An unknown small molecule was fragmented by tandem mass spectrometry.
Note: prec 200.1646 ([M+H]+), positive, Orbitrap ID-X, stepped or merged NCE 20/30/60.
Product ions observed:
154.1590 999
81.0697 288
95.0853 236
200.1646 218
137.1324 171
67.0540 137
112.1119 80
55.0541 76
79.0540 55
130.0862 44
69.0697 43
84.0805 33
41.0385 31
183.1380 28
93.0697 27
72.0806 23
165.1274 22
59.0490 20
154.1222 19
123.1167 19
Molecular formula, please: C11H21NO2
Translate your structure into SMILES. CC1CCC(C(C)C)C(N)(C(=O)O)C1
